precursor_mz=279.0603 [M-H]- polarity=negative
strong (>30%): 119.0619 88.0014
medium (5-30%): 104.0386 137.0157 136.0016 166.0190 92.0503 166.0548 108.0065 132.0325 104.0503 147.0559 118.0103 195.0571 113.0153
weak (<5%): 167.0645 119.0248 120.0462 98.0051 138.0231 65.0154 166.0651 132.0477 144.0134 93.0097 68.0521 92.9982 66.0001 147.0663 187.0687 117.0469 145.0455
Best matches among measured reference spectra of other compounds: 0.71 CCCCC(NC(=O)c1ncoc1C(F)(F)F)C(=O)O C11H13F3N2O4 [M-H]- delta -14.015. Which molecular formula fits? C10H11F3N2O4. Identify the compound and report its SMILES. OC(=O)C(CCC)NC(=O)c1ncoc1C(F)(F)F. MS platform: Bruker timsTOF Pro 2. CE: 40 eV. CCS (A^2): 160.1.
